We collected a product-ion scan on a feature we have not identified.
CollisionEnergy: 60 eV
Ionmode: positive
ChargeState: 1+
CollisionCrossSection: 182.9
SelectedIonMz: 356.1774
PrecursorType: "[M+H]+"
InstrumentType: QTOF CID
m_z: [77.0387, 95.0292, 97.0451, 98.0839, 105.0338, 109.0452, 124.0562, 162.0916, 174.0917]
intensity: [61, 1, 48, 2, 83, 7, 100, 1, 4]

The [M+H]+ assignment implies a neutral mass of 356.1774 - 1.0073 = 355.1701 Da.
Elemental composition C20H22FN3O2 (+1.5 ppm, RDBE 11), picked from 49 formulas within 10 ppm.
Subformula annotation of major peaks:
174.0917 C11H12NO+, loss of C9H11FN2O
124.0562 C7H7FN+, loss of C13H16N2O2
109.0452 C7H6F+, loss of C13H17N3O2; fluorobenzyl
105.0338 C7H5O+, loss of C13H18FN3O; benzoyl
97.0451 C6H6F+, loss of C14H17N3O2
77.0387 C6H5+, loss of C14H18FN3O2; phenyl
Candidate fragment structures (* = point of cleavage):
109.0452 *C(*)c1ccc(F)cc1
105.0338 *C(=O)c1ccccc1
97.0451 *c1ccc(F)cc1
77.0387 *c1ccccc1
Final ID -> c1cccc(C(=O)N2CCCN(C(C(N)=O)c3ccc(F)cc3)CC2)c1 | C20H22FN3O2
FYI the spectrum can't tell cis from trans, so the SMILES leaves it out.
